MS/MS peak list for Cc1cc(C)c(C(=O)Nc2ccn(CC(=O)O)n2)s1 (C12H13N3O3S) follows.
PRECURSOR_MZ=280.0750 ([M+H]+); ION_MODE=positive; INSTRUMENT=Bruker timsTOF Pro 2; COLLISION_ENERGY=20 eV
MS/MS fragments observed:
{"productMz": [113.0425, 115.0380, 122.0356, 139.0221, 168.0408, 262.0641, 280.0752], "abundance": [100, 5, 15, 11, 28, 9, 29], "annotation": ["C6H9S+", "", "C5H4N3O+", "C7H7OS+", "C6H6N3O3+", "C12H12N3O2S+", "C12H14N3O3S+"]}
CCS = 163.8
